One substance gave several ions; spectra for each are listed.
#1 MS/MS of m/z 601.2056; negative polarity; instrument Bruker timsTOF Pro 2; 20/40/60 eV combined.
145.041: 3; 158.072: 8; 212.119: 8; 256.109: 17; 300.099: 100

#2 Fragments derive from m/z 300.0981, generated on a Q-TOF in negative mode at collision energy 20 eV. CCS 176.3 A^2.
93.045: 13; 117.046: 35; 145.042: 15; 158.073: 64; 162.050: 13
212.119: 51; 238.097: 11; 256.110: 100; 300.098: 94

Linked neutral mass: 301.1064 from 601.2056 as [2M-H]-, 301.1054 from 300.0981 as [M-H]-
What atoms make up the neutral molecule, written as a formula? C15H15N3O4
Write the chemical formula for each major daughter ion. from the [2M-H]- precursor, 300.099 C15H14N3O4-; 256.109 C14H14N3O2-; 212.119 C13H14N3-; 158.072 C9H8N3-
Any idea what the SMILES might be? O=C(O)C1CCCN(C(=O)c2cnc3ccccn3c2=O)C1
